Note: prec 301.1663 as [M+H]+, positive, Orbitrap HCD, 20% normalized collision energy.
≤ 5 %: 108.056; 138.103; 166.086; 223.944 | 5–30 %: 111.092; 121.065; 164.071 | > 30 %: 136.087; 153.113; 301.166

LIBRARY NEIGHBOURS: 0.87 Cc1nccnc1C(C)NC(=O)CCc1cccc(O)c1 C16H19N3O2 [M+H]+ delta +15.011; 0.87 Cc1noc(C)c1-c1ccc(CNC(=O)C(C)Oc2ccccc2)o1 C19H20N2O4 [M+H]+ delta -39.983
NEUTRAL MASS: 300.1586
CANDIDATE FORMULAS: C8H22ClFN8O (+0.4 ppm), C16H20N4O2 (+1.3 ppm), C12H25FO7 (+2.0 ppm), C11H21ClN8 (+4.2 ppm), C15H25ClN2O2 (-4.8 ppm); 13 CHNOPSFCl formulas within 5 ppm
FORMULA: C16H20N4O2
FRAGMENTS: 166.086 C9H12NO2+, 164.071 C9H10NO2+, 153.113 C7H13N4+, 136.087 C7H10N3+, 121.065 C8H9O+, 111.092 C6H11N2+
SMILES: c1cc(CC(=O)NN=Cc2cnn(CC)c2C)ccc1OC
NAME: N'-[(1-ethyl-5-methyl-1H-pyrazol-4-yl)methylene]-2-(4-methoxyphenyl)acetohydrazide
